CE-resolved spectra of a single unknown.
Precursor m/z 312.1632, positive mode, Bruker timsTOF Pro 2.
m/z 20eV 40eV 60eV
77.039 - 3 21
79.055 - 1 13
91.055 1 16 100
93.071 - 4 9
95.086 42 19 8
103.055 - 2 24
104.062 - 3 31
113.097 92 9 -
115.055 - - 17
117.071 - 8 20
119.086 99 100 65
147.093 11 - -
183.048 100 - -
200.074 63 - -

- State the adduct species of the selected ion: [M+H]+
- State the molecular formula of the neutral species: C16H25NO3S
- Top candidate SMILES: Cc1cc(C)c(S(=O)(=O)NC(C)C2CCOCC2)c(C)c1
